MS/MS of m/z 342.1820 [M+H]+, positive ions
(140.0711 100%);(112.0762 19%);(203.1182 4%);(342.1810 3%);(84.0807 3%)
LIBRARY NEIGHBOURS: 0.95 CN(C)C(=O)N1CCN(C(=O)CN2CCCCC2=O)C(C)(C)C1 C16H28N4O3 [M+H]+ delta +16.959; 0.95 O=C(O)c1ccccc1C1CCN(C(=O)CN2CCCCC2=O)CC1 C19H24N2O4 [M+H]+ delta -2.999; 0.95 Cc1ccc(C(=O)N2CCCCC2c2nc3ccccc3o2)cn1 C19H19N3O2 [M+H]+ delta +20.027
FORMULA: C19H23N3O3
PRECURSOR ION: C19H24N3O3+
RDBE: 10
SMILES: C1CCN(CC(=O)N2CCCCC2c2nc3ccccc3o2)C(=O)C1
INSTRUMENT: Bruker timsTOF Pro 2
COLLISION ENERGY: 20 eV
CCS: 176.9
